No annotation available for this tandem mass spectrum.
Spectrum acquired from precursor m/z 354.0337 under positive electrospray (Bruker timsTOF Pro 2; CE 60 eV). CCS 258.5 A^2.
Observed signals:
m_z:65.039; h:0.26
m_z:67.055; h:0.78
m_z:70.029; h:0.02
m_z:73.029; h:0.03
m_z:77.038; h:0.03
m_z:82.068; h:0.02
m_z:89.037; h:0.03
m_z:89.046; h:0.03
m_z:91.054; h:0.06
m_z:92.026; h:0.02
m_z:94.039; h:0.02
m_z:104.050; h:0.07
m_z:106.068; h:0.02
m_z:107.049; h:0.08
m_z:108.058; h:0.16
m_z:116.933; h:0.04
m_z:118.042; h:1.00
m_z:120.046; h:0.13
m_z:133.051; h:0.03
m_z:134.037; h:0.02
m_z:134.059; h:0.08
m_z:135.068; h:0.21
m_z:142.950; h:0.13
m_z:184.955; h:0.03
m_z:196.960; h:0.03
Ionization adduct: [M+H]+
Write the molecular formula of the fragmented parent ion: C15H17BrNO4+
Molecular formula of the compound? C15H16BrNO4
Compound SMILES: C1(C(=O)NCC(Oc2ccc(Br)cc2)C(=O)O)CC=CC1
